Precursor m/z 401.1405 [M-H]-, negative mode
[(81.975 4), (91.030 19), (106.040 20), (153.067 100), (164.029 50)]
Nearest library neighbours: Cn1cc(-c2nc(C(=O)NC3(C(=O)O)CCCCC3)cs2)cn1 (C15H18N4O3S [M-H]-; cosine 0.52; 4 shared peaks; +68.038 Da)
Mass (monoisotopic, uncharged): 402.1474
Give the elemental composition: C18H22N6O3S
Deduced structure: Cn1cc(-c2nc(C(=O)NCCCN3C(=O)NC4(CCCC4)C3=O)cs2)cn1
Instrument: Bruker timsTOF Pro 2
Which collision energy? 60 eV
Collision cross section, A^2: 191.6
